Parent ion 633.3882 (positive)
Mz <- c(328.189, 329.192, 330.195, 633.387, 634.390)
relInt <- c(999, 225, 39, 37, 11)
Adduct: [2M+Na]+
Formula: C18H27NO3
Instrument: Bruker timsTOF Pro 2
Collision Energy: 20/40/60 eV combined
Ccs: 274.1
